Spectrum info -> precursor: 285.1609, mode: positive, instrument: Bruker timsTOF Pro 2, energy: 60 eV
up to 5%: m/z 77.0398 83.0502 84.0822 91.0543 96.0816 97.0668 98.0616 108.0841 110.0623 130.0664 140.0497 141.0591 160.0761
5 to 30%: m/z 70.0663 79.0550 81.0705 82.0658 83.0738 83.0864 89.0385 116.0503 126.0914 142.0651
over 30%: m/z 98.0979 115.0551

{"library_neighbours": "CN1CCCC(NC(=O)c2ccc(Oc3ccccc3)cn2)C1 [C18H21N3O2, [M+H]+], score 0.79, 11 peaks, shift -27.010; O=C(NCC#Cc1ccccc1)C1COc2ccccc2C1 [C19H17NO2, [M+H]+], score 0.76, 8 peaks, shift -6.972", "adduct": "[M+H]+", "neutral_mass": "284.1525", "candidate_formulas": "C14H21FN2O3 (0.0 ppm), C10H20N8S (+1.6 ppm), C17H20N2O2 (+4.0 ppm), C9H25ClN6S (-4.8 ppm), C12H20F4N2O (+8.6 ppm); 23 CHNOPSFCl formulas within 10 ppm", "formula": "C17H20N2O2", "smiles": "Cc1ccc2cccc(OC(=O)N3CCCCCC3)c2n1"}
